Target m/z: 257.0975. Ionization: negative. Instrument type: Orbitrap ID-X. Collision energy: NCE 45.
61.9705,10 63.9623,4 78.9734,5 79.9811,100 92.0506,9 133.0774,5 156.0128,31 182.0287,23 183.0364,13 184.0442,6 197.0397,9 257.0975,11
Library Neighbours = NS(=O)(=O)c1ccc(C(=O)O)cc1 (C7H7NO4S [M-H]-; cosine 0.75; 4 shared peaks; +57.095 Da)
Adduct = [M-H]-
Candidate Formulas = C8H19FN2O4S (-0.7 ppm), C9H12F2N6O (+2.8 ppm), C11H18N2O3S (+3.7 ppm); 11 CHNOPSFCl formulas within 5 ppm
Formula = C11H18N2O3S
Fragments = 197.0397 C8H9N2O2S-; 184.0442 C8H10NO2S-; 183.0364 C8H9NO2S-; 182.0287 C8H8NO2S-; 156.0128 C6H6NO2S-; 79.9811 H2NO2S-; 78.9734 HNO2S-; 61.9705 NOS-
Smiles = CC(O)CNC(C)c1cccc(S(N)(=O)=O)c1
Name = 3-[1-(2-hydroxypropylamino)ethyl]benzenesulfonamide
